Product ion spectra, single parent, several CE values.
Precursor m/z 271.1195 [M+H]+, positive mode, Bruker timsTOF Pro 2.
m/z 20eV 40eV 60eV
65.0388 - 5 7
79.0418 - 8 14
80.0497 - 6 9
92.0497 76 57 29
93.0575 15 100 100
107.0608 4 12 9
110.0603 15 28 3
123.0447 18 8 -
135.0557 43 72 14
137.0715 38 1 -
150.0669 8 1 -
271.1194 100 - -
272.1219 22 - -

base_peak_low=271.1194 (C14H15N4O2+); base_peak_high=93.0575 (C6H7N+)
1. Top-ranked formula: C14H14N4O2
2. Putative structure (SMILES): Cc1cc(-c2nnc(NCc3cccnc3)o2)c(C)o1
